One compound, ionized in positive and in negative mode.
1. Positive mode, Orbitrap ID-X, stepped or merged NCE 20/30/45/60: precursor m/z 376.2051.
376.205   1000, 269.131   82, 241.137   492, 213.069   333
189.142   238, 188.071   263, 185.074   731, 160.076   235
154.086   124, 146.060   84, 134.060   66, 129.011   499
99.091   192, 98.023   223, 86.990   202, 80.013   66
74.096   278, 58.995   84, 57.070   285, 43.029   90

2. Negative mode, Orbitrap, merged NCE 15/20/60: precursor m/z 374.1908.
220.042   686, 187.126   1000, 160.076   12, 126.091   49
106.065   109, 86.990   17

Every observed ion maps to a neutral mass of 375.1978 from 376.2051 as [M+H]+, 375.1981 from 374.1908 as [M-H]-.
1. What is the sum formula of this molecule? C20H29N3O2S
2. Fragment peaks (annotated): from the [M+H]+ precursor, 241.137 C12H21N2OS+; 213.069 C9H13N2O2S+; 185.074 C8H13N2OS+; 74.096 C4H12N+; 57.070 C4H9+
3. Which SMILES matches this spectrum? CCCCN=C1SC(CC(=O)Nc2cccc(C)c2)C(=O)N1CCCC
